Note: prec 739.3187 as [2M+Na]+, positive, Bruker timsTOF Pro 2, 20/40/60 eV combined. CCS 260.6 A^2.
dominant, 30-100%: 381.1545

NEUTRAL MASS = 358.1641
FORMULA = C18H22N4O4
